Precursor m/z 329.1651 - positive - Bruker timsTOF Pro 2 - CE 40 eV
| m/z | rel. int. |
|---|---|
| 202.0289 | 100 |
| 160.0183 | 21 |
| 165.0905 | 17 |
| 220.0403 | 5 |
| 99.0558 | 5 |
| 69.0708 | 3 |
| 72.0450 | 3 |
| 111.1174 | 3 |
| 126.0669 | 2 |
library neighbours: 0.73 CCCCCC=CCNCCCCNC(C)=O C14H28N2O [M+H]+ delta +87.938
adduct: [M+H]+
neutral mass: 328.1569
formula: C14H24N4O3S
smiles: CC(C1CCCCC1)N(C)C(=O)Cn1cc(S(N)(=O)=O)cn1
name: N-(1-cyclohexylethyl)-N-methyl-2-(4-sulfamoyl-1H-pyrazol-1-yl)acetamide
